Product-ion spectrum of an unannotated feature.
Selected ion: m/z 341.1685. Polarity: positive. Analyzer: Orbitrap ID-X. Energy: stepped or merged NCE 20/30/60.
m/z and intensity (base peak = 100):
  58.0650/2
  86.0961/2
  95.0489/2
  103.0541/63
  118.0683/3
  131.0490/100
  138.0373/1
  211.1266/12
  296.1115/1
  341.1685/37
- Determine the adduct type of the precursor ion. [M+H]+
- Neutral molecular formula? C20H24N2OS
- Substructure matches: amide, tertiary amine, thioether, benzene ring
- Please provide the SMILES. CN(C)CCCSc1ccccc1NC(=O)C=Cc1ccccc1
- What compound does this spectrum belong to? Cinanserin
